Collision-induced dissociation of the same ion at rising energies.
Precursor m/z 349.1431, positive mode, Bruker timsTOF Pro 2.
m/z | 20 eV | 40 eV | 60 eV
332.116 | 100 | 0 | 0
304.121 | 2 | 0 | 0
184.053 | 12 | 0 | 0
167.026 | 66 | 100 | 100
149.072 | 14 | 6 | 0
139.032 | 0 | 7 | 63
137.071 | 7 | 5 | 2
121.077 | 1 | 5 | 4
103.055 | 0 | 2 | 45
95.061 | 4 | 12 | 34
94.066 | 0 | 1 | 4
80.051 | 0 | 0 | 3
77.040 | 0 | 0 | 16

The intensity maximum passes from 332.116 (C17H19ClN3O2+) at low energy to 167.026 (C9H8ClO+) at high energy.
1. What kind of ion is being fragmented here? [M+H]+
2. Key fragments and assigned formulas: 332.116 C17H19ClN3O2+; 184.053 C9H11ClNO+; 167.026 C9H8ClO+; 139.032 C8H8Cl+; 103.055 C8H7+; 95.061 C5H7N2+; 77.040 C6H5+
3. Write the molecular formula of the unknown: C17H21ClN4O2
4. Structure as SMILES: Cc1cc(Cl)c(C(=O)NCC(Cc2cnn(C)c2)C(N)=O)cc1C
